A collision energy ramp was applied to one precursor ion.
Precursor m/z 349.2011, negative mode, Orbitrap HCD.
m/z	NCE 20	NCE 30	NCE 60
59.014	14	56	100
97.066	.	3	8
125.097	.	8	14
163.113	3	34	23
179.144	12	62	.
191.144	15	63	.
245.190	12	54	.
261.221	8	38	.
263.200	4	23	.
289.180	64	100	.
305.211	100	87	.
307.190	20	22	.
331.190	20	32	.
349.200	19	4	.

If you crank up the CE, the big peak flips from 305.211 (C19H29O3-) to 59.014 (C2H3O2-).
Q: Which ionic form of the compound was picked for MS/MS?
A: [M-H]-
Q: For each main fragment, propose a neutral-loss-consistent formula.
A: 331.190 C20H27O4-; 307.190 C18H27O4-; 305.211 C19H29O3-; 289.180 C18H25O3-; 263.200 C17H27O2-; 261.221 C18H29O-; 245.190 C17H25O-; 191.144 C13H19O-
Q: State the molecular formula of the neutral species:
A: C20H30O5
Q: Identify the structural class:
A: Eicosanoids
Q: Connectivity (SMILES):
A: C(=CCC1C(=O)C=CC1(CCCCCCCC(=O)O)OC(C)=O)CC
Q: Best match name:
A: 2-Cyclopentene-1-octanoic acid, 1-(acetyloxy)-4-oxo-5-[(2Z)-2-penten-1-yl]-
